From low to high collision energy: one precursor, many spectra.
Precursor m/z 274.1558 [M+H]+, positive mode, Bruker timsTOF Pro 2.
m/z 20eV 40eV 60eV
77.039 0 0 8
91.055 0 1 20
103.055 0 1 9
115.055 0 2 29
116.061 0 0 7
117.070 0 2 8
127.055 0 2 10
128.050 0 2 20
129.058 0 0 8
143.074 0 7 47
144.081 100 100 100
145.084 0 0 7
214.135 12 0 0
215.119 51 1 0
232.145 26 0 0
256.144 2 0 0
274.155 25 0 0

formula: C15H19N3O2
smiles: CC(=O)NCCNC(=O)Cn1cc(C)c2ccccc21
